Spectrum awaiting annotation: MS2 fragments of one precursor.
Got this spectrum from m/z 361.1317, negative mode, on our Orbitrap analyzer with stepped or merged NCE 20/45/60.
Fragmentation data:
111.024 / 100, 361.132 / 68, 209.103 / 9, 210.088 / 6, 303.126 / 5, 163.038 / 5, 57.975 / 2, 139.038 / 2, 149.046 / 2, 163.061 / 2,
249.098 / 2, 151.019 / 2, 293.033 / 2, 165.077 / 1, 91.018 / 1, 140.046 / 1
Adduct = [M-H]-
Precursor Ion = C17H18FN4O4-
Fragments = 303.126 C15H16FN4O2-; 209.103 C9H13N4O2-; 163.038 C7H5N3O2-
Formula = C17H19FN4O4
Rdbe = 10
Groups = amide; aniline nitrogen; benzene ring; morpholine; aryl fluoride
Smiles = Cn1ncc(NC(=O)COc2ccc(F)cc2)c(N2CCOCC2)c1=O
